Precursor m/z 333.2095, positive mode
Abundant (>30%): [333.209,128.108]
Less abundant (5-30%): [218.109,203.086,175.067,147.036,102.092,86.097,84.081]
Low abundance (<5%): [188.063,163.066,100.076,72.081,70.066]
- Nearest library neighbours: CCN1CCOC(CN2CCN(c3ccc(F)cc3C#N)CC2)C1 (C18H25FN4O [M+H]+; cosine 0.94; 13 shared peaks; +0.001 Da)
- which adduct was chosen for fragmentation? [M+H]+
- Formula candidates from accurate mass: C17H32O4S (+0.3 ppm), C18H25FN4O (+3.0 ppm), C18H28N4S (-3.7 ppm); 21 CHNOPSFCl formulas within 10 ppm
- MolecularFormula: C18H25FN4O
- formula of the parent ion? C18H26FN4O+
- Key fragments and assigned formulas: 218.109 C12H13FN3+; 175.067 C10H8FN2+; 147.036 C8H4FN2+; 128.108 C7H14NO+; 102.092 C5H12NO+; 86.097 C5H12N+; 84.081 C5H10N+; 70.066 C4H8N+
- Total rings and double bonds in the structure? 8
- Top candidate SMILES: CCN1CCOC(CN2CCN(c3ccc(C#N)cc3F)CC2)C1
- Which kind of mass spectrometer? Bruker timsTOF Pro 2
- Collision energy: 20/40/60 eV combined
- CCS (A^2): 186.6
